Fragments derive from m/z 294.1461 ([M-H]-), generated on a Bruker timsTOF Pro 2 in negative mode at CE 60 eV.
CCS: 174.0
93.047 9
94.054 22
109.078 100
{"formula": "C14H21N3O4", "fragments": "109.078 C6H9N2-, 94.054 C5H6N2-, 93.047 C5H5N2-", "smiles": "CCn1nc(C(C)C)cc1C(=O)N1CCOC(C(=O)O)C1", "name": "4-[1-ethyl-3-(propan-2-yl)-1H-pyrazole-5-carbonyl]morpholine-2-carboxylic acid"}
